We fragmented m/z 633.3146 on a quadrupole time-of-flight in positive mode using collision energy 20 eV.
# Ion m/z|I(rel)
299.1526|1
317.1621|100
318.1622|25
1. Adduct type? [2M+H]+
2. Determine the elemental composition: C16H20N4O3
3. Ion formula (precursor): C32H41N8O6+
4. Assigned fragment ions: 317.1621 C16H21N4O3+
